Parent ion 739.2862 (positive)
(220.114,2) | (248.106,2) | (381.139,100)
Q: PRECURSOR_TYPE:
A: [2M+Na]+
Q: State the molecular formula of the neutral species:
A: C20H20F2N2O2
Q: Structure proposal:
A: O=C(Nc1ccc(F)cc1)C1CCC(C(=O)Nc2ccc(F)cc2)CC1
Q: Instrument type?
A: Bruker timsTOF Pro 2
Q: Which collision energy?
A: 60 eV
Q: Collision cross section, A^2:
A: 261.4
